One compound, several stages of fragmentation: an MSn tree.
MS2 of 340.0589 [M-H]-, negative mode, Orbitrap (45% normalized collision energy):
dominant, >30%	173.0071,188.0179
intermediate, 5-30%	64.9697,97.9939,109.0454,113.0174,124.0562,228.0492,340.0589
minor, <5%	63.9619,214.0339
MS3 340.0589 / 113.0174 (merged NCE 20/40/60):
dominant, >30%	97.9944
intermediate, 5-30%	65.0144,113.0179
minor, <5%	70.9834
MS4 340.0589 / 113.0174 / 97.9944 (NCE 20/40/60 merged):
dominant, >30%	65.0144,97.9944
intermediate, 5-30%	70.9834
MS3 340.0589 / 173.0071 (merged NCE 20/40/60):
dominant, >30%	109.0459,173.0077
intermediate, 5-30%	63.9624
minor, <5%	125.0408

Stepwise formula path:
C14H15FN3O2S2-, minus C10H10FNO2S gives C4H5N2S-, minus CH3 gives C3H2N2S-
- Give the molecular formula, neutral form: C14H16FN3O2S2
- Best-matching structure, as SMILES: Cc1cc(S(=O)(=O)NC2CCN(c3nccs3)C2)ccc1F
